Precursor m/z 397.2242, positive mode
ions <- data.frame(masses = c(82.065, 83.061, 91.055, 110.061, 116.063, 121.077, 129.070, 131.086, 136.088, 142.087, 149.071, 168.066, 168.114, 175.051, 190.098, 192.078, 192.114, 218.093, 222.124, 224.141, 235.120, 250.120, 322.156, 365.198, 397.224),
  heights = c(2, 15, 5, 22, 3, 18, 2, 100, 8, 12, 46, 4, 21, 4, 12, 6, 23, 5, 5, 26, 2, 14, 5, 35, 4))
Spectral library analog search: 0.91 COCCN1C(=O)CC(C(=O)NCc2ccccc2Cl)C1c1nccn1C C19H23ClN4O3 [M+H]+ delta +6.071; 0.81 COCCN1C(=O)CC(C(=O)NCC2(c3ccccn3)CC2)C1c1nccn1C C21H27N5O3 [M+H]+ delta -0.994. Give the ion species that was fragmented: [M+H]+. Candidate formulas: C22H28N4O3 (+2.0 ppm), C12H29FN10O2S (-2.6 ppm), C16H30F2N4O5 (-3.8 ppm), C15H33FN6OS2 (+7.1 ppm); 63 CHNOPSFCl formulas within 10 ppm. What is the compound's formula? C22H28N4O3. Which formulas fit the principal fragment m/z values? 365.198 C21H25N4O2+; 224.141 C11H18N3O2+; 192.114 C10H14N3O+; 168.114 C8H14N3O+; 149.071 C8H9N2O+; 131.086 C10H11+; 121.077 C7H9N2+; 110.061 C6H8NO+. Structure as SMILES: COCCN1C(=O)CC(C(=O)NCc2ccc3c(c2)CCC3)C1c1nccn1C. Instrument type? Bruker timsTOF Pro 2. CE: 40 eV. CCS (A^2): 201.7.
